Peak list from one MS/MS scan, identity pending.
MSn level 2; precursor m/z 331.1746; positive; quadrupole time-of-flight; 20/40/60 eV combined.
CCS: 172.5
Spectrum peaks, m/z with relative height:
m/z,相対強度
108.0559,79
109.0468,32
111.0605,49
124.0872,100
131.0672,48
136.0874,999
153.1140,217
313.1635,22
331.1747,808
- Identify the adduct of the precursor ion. [M+H]+
- Chemical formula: C15H21F3N4O
- 2D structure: O=C(NCCc1nnc2n1CCC2)C1CCCCC1C(F)(F)F
